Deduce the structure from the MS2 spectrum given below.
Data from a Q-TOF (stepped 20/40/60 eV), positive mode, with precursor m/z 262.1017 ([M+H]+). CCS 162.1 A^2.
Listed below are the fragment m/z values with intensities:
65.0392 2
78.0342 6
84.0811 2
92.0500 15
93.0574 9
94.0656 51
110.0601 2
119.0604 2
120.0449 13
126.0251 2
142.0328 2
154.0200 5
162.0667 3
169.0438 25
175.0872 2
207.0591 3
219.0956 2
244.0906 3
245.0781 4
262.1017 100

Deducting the [M+H]+ adduct from the precursor gives 262.1017 - 1.0073 = 261.0944 Da.
Within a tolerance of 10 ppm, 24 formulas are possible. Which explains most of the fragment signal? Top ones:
C10H16FN3O2S -1.2 ppm, 88%
C13H15N3OS +3.2 ppm, 97%
C11H17FNO3P +5.4 ppm, 91%
Scoring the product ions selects C13H15N3OS (mass error +3.2 ppm, RDBE 8).
Peak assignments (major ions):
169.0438 C7H9N2OS+, loss of C6H7N
120.0449 C7H6NO+, loss of C6H10N2S
94.0656 C6H8N+, loss of C7H8N2OS
93.0574 C6H7N+, loss of C7H9N2OS
92.0500 C6H6N+, loss of C7H10N2OS
Each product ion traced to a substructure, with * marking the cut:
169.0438 *C(=O)Nc1nc(CC)c(C)s1
120.0449 *C(=O)c1ccc(C)nc1
94.0656 *c1ccc(C)nc1
93.0574 *c1ccc(C)nc1
Thus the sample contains N-(4-ethyl-5-methyl-1,3-thiazol-2-yl)-6-methylpyridine-3-carboxamide (C13H15N3OS), drawn as CCc1nc(NC(=O)c2ccc(C)nc2)sc1C.
